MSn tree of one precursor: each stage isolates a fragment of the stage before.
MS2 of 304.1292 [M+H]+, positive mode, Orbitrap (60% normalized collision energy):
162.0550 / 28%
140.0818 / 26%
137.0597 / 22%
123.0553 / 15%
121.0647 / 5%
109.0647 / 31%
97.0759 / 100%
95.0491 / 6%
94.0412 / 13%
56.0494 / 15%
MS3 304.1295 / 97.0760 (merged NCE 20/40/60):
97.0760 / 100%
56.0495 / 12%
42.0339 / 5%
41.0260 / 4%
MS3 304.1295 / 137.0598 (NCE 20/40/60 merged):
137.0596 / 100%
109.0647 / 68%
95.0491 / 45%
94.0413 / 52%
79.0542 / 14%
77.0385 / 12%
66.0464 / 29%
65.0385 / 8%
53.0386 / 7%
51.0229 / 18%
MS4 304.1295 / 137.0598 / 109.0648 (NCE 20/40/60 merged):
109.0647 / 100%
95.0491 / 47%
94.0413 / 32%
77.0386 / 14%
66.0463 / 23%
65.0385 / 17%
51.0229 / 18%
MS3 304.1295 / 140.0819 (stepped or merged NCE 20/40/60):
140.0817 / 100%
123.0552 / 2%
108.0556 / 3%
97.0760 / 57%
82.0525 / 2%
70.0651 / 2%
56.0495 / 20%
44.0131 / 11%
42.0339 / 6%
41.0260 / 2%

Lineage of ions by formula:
C15H18N3O4+, minus C10H9NO4 gives C5H9N2+
C15H18N3O4+, minus C7H9N3O2 gives C8H9O2+, minus CO gives C7H9O+
C15H18N3O4+, minus C9H8O3 gives C6H10N3O+
Question: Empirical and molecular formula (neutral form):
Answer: C15H17N3O4
Question: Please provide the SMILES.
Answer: COc1ccc(C(NC(=O)c2cc(C)nn2C)C(=O)O)cc1
